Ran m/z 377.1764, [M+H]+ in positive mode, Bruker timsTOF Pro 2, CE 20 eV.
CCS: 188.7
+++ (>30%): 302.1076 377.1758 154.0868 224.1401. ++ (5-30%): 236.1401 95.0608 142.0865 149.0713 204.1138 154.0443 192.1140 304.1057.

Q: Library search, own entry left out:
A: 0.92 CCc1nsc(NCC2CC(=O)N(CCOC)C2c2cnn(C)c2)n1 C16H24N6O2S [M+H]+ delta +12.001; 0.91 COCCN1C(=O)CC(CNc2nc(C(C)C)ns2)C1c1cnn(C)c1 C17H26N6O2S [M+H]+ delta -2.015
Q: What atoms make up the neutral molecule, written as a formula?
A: C17H24N6O2S
Q: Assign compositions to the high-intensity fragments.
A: 302.1076 C14H16N5OS+; 236.1401 C12H18N3O2+; 224.1401 C11H18N3O2+; 204.1138 C11H14N3O+; 154.0868 C8H12NO2+; 149.0713 C8H9N2O+; 142.0865 C7H12NO2+; 95.0608 C5H7N2+
Q: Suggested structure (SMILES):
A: c1nn(C)cc1C1C(CNc2nc(C3CC3)ns2)CC(=O)N1CCOC
